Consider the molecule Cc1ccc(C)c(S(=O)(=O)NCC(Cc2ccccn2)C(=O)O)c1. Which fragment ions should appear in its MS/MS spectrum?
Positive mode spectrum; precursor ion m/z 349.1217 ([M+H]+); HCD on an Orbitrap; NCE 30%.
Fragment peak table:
- +++ (over 30%): 134.060 [C8H8NO+],146.060 [C9H8NO+],164.071 [C9H10NO2+]
- + (up to 5%): 331.111 [C17H19N2O3S+],349.122 [C17H21N2O4S+]
